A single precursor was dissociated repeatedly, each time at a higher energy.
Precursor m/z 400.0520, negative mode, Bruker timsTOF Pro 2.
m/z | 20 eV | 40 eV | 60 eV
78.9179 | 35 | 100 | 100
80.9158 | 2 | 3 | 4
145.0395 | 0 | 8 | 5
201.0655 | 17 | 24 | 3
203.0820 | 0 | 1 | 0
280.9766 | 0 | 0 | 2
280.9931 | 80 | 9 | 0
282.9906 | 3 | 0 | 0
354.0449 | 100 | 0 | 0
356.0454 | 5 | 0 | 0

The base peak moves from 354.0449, C14H17BrN3O3-, at the lowest energy to 78.9179, Br-, at the highest.
Selected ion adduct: [M+HCOO]-. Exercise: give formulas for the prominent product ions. 354.0449 C14H17BrN3O3-, 280.9931 C11H10BrN2O2-, 201.0655 C11H9N2O2-, 78.9179 Br-. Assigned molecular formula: C14H18BrN3O3. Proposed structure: CNC(=O)CC1(O)CCCN(C(=O)c2ccncc2Br)C1.
